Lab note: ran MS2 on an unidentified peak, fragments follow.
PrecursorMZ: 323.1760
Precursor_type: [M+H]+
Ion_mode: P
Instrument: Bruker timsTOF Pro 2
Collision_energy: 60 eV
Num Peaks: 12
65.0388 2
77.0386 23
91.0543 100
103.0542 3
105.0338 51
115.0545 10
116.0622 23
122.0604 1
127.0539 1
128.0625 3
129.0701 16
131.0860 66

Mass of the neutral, [M+H]+ basis: 323.1760 - 1.0073 = 322.1687 Da
formula_candidates=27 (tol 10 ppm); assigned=C20H22N2O2; error=+1.8 ppm; rdbe=11
Explained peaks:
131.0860 C10H11+, loss of C10H12N2O2
129.0701 C10H9+, loss of C10H14N2O2
116.0622 C9H8+, loss of C11H15N2O2
115.0545 C9H7+, loss of C11H16N2O2
105.0338 C7H5O+, loss of C13H18N2O; benzoyl
91.0543 C7H7+, loss of C13H16N2O2; benzyl/tropylium
77.0386 C6H5+, loss of C14H18N2O2; phenyl
Which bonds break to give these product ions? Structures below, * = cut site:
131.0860 *C1CCCc2ccccc21
129.0701 *C1CCCc2ccccc21
116.0622 *CCCc1ccccc1*
115.0545 *CCCc1ccccc1*
The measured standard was 3-(phenylformamido)-N-(1,2,3,4-tetrahydronaphthalen-1-yl)propanamide (C20H22N2O2), SMILES O=C(CCNC(=O)c1ccccc1)NC1CCCc2ccccc21.
